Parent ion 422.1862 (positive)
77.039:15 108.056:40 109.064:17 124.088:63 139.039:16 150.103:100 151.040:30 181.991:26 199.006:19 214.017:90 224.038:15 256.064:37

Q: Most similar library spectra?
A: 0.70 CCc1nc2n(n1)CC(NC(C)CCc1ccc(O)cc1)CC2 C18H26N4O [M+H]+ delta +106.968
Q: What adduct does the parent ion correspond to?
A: [M+H]+
Q: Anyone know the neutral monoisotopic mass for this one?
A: 421.1784
Q: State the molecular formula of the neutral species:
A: C19H27N5O4S
Q: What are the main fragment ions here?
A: 256.064 C11H14NO4S+, 214.017 C8H8NO4S+, 150.103 C8H12N3+, 124.088 C6H10N3+, 108.056 C5H6N3+
Q: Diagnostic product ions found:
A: 77.039 = phenyl
Q: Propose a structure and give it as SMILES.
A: COc1ccc(C(=O)NC(C)c2nnc3n2CCCC3)cc1S(=O)(=O)NC(C)C
Q: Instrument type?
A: Bruker timsTOF Pro 2
Q: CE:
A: 60 eV
Q: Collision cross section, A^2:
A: 201.8
